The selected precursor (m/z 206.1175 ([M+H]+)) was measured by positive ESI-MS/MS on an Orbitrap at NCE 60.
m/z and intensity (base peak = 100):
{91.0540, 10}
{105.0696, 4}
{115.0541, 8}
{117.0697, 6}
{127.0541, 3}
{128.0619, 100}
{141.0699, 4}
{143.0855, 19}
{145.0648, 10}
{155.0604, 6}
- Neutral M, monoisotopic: 205.1103
- If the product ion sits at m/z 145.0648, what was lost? C2H7NO
- Characteristic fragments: 91.0540 = benzyl/tropylium
- MolecularFormula: C12H15NO2
- What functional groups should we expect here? carboxylic acid, primary amine, benzene ring
- Report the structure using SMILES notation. NC1(C(=O)O)CCCCc2ccccc21
